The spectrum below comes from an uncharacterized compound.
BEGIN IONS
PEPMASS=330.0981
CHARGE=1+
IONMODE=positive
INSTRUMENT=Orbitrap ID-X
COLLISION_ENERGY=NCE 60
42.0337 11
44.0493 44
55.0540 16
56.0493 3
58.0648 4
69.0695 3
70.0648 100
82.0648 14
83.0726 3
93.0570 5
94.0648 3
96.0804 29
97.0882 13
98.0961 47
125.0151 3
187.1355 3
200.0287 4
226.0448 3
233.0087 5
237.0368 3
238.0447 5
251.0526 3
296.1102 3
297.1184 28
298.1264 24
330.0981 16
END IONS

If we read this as [M+H]+, the neutral should be 330.0981 - 1.0073 = 329.0908 Da.
formula_candidates=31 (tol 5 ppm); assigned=C18H19NOS2; error=+0.1 ppm; rdbe=10
Which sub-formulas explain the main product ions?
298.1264 C18H20NOS+, loss of S
297.1184 C18H19NOS+, loss of HS
98.0961 C6H12N+, loss of C12H8OS2
97.0882 C6H11N+, loss of C12H9OS2
96.0804 C6H10N+, loss of C12H10OS2
82.0648 C5H8N+, loss of C13H12OS2
70.0648 C4H8N+, loss of C14H12OS2
55.0540 C4H7+, loss of C14H13NOS2
44.0493 C2H6N+, loss of C16H14OS2
The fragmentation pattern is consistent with CN1CCC(c2ccc3c(c2)CSc2sccc2C3=O)CC1, formula C18H19NOS2.
